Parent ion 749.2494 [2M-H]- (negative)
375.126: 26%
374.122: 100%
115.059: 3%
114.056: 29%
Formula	C17H20F3NO5
Smiles	O=C(O)C1CCCN1C(=O)CCc1ccc(OCC(F)(F)F)c(OC)c1
Instrument	Bruker timsTOF Pro 2
Collision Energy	stepped 20/40/60 eV
Ccs	255.6
